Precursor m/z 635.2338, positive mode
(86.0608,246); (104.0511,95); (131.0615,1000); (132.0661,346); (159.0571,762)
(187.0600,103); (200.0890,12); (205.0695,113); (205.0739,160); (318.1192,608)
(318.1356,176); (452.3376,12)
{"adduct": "[2M+H]+", "formula": "C14H15N5O4", "rdbe": "10", "smiles": "C(=O)(O)C1COCCN1C(=O)Cc1ccc(-n2cnnn2)cc1", "instrument": "Bruker timsTOF Pro 2", "collision_energy": "60 eV", "ccs": "241.4"}
